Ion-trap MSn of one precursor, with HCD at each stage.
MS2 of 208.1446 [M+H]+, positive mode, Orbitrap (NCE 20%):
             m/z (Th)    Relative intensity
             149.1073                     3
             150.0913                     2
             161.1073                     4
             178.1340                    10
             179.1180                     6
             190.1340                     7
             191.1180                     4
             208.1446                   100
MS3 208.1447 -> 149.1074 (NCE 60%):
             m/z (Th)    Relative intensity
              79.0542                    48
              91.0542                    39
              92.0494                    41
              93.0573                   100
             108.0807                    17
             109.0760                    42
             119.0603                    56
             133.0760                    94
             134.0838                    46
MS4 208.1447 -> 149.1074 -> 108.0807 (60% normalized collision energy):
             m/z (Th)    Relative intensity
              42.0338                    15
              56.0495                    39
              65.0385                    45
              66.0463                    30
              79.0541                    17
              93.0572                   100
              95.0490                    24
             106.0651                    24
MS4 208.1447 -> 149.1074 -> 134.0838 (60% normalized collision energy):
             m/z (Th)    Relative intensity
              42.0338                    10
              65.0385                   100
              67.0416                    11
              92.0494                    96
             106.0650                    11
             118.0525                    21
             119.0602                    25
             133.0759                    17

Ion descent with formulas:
C11H18N3O+ -(C2H5NO)-> C9H13N2+ -(C2H3N)-> C7H10N+
C11H18N3O+ -(C2H5NO)-> C9H13N2+ -(CH3)-> C8H10N2+
FORMULA: C11H17N3O
SMILES: c12ncn(C)c1CCNC21CCOCC1
